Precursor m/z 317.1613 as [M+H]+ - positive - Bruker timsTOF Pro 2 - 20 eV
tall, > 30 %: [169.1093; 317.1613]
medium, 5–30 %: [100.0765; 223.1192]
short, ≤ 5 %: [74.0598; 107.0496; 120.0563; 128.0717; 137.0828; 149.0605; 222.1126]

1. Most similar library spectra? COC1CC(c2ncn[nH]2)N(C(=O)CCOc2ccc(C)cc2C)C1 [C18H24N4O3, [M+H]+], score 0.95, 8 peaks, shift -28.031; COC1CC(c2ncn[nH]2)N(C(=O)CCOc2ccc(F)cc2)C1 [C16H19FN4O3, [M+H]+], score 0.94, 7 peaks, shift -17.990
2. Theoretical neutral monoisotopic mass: 316.1535
3. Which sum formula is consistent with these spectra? C16H20N4O3
4. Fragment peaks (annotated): 223.1192 C10H15N4O2+, 222.1126 C12H16NO3+, 169.1093 C7H13N4O+, 137.0828 C6H9N4+, 100.0765 C5H10NO+
5. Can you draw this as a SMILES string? COC1CC(c2ncn[nH]2)N(C(=O)CCOc2ccccc2)C1
